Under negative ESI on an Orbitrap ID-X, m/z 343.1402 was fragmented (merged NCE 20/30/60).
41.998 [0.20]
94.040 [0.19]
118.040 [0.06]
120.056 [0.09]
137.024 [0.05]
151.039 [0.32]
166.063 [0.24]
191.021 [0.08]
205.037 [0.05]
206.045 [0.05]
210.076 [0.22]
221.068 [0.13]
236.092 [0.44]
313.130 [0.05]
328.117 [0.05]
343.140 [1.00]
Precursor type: [M-H]-. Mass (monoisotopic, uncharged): 344.1485. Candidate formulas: C11H21N8O3P (+0.2 ppm), C12H21ClN8O2 (-0.4 ppm), C16H23F2N2O2P (+2.8 ppm), C17H20N4O4 (-2.8 ppm), C14H29FO4S2 (-4.8 ppm); 31 CHNOPSFCl formulas within 5 ppm. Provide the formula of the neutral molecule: C17H20N4O4. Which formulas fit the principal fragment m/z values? 328.117 C16H16N4O4-, 236.092 C12H14NO4-, 210.076 C10H12NO4-, 151.039 C8H7O3-, 120.056 C6H6N3-, 118.040 C6H4N3-, 94.040 C4H4N3-, 41.998 CNO-. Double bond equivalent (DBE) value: 10. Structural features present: amide, methoxy, benzene ring. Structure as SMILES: COc1cc(C(=O)NC2CN(c3cnccn3)C2)cc(OC)c1OC. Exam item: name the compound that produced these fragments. 3,4,5-trimethoxy-N-[1-(pyrazin-2-yl)azetidin-3-yl]benzamide.
